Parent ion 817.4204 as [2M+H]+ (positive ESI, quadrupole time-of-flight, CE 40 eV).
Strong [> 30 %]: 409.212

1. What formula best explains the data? C24H28N2O4
2. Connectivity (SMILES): COC(=O)C1(C)CN(C(=O)c2ccc(C(=O)NCc3cccc(C)c3)cc2)CC1C
